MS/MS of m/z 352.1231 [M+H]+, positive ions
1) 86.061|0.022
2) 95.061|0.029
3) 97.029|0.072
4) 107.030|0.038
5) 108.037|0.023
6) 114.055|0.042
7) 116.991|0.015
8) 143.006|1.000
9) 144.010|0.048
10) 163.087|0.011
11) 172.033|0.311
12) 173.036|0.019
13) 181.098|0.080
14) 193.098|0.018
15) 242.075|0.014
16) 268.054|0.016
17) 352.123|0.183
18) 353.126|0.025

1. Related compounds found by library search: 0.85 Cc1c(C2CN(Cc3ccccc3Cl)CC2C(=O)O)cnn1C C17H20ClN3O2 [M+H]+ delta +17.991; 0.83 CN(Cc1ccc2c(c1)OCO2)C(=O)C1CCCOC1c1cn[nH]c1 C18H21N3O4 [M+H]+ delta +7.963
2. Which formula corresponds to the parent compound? C17H19ClFN3O2
3. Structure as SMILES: Fc1c(Cl)cccc1CNCC1CCOC1c1nc(C2CC2)no1
4. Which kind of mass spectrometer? Bruker timsTOF Pro 2
5. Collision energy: 20/40/60 eV combined
6. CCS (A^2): 179.0
